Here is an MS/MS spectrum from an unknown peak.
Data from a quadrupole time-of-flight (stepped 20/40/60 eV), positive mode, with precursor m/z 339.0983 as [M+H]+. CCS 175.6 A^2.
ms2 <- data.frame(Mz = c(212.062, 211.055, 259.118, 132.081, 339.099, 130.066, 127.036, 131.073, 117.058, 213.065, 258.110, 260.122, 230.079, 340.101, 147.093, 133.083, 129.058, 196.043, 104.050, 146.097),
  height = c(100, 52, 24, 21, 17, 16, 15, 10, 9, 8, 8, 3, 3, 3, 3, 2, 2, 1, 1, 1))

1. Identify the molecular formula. C16H16F2N2O2S
2. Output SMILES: NS(=O)(=O)c1ccc2c(c1)N(Cc1cc(F)cc(F)c1)CCC2
